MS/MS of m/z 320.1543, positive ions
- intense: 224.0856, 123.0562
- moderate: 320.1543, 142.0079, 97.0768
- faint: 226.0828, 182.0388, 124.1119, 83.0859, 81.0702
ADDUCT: [M+H]+
NEUTRAL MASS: 319.1467
FORMULA: C15H21N5OS
PRECURSOR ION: C15H22N5OS+
SMILES: c1(C(=O)Nc2nnc(CC3CCCCC3)s2)cc(C)nn1C
INSTRUMENT: Bruker timsTOF Pro 2
COLLISION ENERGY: 40 eV
CCS: 184.4
